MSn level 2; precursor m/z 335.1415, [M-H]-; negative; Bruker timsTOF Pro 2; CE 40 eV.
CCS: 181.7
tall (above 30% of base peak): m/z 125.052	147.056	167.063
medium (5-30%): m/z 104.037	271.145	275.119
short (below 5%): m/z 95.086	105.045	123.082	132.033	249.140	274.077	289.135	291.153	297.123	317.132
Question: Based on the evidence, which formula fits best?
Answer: C17H21FN2O4
Question: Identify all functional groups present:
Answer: carboxylic acid; amide; benzene ring; aryl fluoride
Question: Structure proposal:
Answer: CC(=O)Nc1cc(NC(=O)CC2(C(=O)O)CCCCC2)ccc1F
